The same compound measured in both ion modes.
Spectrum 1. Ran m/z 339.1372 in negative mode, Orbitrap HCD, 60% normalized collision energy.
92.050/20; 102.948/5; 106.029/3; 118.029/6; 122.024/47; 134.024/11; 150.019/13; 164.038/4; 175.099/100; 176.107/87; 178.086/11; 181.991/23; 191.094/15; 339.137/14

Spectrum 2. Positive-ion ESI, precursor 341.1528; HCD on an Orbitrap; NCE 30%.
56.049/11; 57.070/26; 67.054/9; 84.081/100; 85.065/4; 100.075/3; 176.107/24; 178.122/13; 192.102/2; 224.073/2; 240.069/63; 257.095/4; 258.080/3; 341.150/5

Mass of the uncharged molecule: 340.1445 from 339.1372 as [M-H]-, 340.1455 from 341.1528 as [M+H]+.
State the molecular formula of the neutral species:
C16H24N2O4S
Main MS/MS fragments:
from the [M+H]+ precursor, 240.069 C11H14NO3S+, 178.122 C11H16NO+, 176.107 C11H14NO+, 84.081 C5H10N+, 57.070 C4H9+
Predicted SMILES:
S(=O)(=O)(NCC1CCCO1)c1ccc(NC(=O)C(C)(C)C)cc1
What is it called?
2,2-dimethyl-N-(4-{[(tetrahydro-2-furanylmethyl)amino]sulfonyl}phenyl)propanamide
